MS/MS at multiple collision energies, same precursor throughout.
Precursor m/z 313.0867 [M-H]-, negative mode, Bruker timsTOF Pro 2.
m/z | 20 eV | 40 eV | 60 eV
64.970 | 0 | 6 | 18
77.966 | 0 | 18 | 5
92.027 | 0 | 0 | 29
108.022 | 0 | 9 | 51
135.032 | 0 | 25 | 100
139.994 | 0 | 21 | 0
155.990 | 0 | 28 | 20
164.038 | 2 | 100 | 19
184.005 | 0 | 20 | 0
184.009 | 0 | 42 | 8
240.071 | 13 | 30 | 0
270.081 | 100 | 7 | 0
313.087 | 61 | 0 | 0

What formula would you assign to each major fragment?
270.081 C12H16NO4S-; 240.071 C11H14NO3S-; 184.009 C7H6NO3S-; 164.038 C5H10NO3S-; 139.994 C6H4O2S-; 77.966 NO2S-; 64.970 HO2S-
Predicted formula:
C13H18N2O5S
Deduced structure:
COc1ccc(S(=O)(=O)NCC2CCOC2)cc1C(N)=O
Can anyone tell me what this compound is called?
2-methoxy-5-{[(oxolan-3-yl)methyl]sulfamoyl}benzamide
